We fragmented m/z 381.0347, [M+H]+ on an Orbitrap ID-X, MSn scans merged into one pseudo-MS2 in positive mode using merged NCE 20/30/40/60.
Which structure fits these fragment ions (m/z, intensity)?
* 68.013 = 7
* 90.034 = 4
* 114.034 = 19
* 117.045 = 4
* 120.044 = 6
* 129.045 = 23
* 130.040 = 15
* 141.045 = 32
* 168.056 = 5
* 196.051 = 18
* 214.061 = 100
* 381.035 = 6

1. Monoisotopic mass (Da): 380.0273
2. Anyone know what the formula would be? C18H13BrN4O
3. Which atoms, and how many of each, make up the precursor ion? C18H14BrN4O+
4. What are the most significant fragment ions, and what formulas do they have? 196.051 C11H6N3O+; 168.056 C10H6N3+; 141.045 C9H5N2+; 114.034 C8H4N+
5. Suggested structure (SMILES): Cc1cc(NC(=O)c2cn(-c3ccc(C#N)cc3)cn2)ccc1Br
